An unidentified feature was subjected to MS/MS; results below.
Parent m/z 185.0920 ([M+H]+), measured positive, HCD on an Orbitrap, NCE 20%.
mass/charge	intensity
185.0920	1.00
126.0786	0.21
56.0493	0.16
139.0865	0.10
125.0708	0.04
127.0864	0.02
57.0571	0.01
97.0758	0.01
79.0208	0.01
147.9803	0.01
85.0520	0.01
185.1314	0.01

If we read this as [M+H]+, the neutral should be 185.0920 - 1.0073 = 184.0847 Da.
2 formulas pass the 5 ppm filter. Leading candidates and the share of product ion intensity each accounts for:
C8H12N2O3 -0.4 ppm, 97%
C6H14F2N2S +0.8 ppm, 30%
C6H14F2N2S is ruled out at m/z 126.0786, a fragment that C8H12N2O3 explains as C6H10N2O+.
Formula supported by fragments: C8H12N2O3, -0.4 ppm, RDBE 4.
Main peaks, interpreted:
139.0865 C7H11N2O+, loss of formic acid (or H2O + CO) (CH2O2)
126.0786 C6H10N2O+, loss of C2H3O2
125.0708 C6H9N2O+, loss of acetic acid (C2H4O2)
Structure: Cc1nn(C)c(C)c1OCC(=O)O (C8H12N2O3).
